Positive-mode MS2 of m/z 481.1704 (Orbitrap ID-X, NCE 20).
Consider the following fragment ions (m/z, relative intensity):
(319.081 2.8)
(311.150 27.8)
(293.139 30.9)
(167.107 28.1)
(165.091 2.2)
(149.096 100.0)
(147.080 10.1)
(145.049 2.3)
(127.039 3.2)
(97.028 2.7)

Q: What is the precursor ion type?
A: [M+H-H2O]+
Q: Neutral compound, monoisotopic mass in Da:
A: 498.1737
Q: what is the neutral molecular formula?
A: C23H30O12
Q: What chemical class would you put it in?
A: Phenylpropanoids and polyketides > Tannins > Hydrolyzable tannins
Q: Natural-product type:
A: Shikimates and Phenylpropanoids / Phenolic acids (C6-C1)
Q: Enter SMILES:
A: c1c(C(=O)O)cc(OC2OC(COC(=O)C3=CCC(C(C)(C)O)CC3)C(O)C(O)C2O)c(O)c1O
Q: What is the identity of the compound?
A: cypellocarpin A
Q: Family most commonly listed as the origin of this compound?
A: Myrtaceae
